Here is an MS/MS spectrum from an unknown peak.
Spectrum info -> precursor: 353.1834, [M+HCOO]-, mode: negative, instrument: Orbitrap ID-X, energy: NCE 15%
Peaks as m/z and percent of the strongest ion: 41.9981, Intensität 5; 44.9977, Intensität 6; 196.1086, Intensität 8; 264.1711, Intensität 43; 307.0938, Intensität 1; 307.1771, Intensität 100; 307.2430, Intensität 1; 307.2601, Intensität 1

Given [M+HCOO]-, one obtains M = 353.1834 - 44.9982 = 308.1852 Da.
Exam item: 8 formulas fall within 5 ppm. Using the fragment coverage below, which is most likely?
C15H24N4O3 +1.2 ppm, 99%
C13H26F2N4S +1.9 ppm, 73%
C10H25ClN8O +3.9 ppm, 99%
C9H25N8O2P +4.5 ppm, 99%
Fragment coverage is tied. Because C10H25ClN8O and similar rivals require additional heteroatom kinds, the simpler C15H24N4O3 is chosen (+1.2 ppm; RDBE 6).
Assign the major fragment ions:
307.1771 C15H23N4O3-, loss of formic acid from the adduct (CH2O2)
196.1086 C9H14N3O2-, loss of C7H11NO3
41.9981 CNO-, loss of C15H25N3O4; cyanate
Annotation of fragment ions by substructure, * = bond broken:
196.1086 *NCc1cn(C(C)(C)C)c(=O)[nH]c1=O
Everything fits CC(C)(C)n1cc(CNC(=O)NCC2CCC2)c(=O)[nH]c1=O, a C15H24N4O3 molecule.
